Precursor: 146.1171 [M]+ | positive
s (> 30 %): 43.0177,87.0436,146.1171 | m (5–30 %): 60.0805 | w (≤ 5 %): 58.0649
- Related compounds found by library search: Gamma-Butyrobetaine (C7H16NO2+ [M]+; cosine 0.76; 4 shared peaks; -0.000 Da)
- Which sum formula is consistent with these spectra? C7H16NO2+
- Biosynthetic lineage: Fatty acids; Fatty esters; Wax monoesters
- Proper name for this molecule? acetylcholine
- Which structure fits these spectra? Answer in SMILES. CC(=O)OCC[N+](C)(C)C
- Taxonomic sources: Homo sapiens
- MS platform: Orbitrap ID-X
- Which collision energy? merged NCE 15/20/30/60
